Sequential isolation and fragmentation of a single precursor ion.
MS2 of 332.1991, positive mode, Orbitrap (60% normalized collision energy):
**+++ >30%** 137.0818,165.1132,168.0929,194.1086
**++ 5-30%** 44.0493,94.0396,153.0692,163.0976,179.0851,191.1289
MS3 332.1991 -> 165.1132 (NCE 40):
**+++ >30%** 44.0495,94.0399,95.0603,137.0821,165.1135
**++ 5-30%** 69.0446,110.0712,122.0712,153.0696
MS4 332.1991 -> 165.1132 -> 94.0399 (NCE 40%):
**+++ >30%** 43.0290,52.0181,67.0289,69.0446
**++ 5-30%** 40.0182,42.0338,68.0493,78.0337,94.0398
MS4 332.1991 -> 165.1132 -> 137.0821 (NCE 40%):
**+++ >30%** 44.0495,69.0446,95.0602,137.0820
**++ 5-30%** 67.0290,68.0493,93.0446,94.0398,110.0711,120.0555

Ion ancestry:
C16H23FN7+ -(C8H10FN3)-> C8H13N4+ -(C4H9N)-> C4H4N3+
C16H23FN7+ -(C8H10FN3)-> C8H13N4+ -(C2H4)-> C6H9N4+
adduct: [M+H]+
formula: C16H22FN7
smiles: CCNc1nccc(N2CCN(c3ncnc(CC)c3F)CC2)n1
